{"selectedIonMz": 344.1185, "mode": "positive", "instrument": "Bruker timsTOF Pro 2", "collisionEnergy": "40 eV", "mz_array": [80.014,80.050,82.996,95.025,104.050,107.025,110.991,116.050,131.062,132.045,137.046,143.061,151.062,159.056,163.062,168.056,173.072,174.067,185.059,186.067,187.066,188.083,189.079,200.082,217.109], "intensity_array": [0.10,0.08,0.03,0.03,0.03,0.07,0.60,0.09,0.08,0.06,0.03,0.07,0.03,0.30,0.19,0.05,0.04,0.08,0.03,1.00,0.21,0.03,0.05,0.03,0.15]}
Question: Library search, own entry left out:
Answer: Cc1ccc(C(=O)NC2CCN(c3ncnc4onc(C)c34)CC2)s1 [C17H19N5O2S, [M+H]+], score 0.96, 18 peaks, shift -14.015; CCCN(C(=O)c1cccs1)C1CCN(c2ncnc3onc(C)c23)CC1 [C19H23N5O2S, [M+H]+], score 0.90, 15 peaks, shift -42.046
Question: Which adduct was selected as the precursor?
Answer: [M+H]+
Question: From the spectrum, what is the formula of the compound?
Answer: C16H17N5O2S
Question: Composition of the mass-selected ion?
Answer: C16H18N5O2S+
Question: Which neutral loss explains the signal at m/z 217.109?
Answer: C5H5NOS
Question: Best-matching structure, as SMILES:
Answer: Cc1noc2ncnc(N3CCC(NC(=O)c4ccsc4)CC3)c12
Question: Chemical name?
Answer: N-(1-{3-methyl-[1,2]oxazolo[5,4-d]pyrimidin-4-yl}piperidin-4-yl)thiophene-3-carboxamide
